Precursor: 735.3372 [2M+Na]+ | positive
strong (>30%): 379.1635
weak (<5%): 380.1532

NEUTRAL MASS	356.1736
FORMULA	C20H24N2O4
PRECURSOR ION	C40H48N4NaO8+
FRAGMENTS	379.1635 C20H24N2NaO4+
INSTRUMENT	Bruker timsTOF Pro 2
COLLISION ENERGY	40 eV
CCS	269.4
